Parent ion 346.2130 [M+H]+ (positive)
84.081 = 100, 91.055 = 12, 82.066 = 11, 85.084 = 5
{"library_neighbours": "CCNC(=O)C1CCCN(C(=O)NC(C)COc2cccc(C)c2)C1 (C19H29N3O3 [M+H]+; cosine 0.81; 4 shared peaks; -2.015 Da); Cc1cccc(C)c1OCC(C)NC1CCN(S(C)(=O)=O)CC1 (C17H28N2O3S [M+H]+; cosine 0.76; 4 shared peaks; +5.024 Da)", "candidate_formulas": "C19H27N3O3 (+1.4 ppm), C17H26F3N3O (+8.5 ppm), C14H25F2N7O (-9.1 ppm); 27 CHNOPSFCl formulas within 10 ppm", "formula": "C19H27N3O3", "fragments": "91.055 C7H7+, 84.081 C5H10N+, 82.066 C5H8N+", "groups": "amide; tertiary amine; benzene ring; piperazine; pyrrolidine", "smiles": "C1(C(=O)N2CCN(C(=O)COCc3ccccc3)CC2)CCCN1C", "name": "2-(benzyloxy)-1-[4-(1-methylpyrrolidine-2-carbonyl)piperazin-1-yl]ethan-1-one", "instrument": "Bruker timsTOF Pro 2", "collision_energy": "60 eV", "ccs": "173.4"}
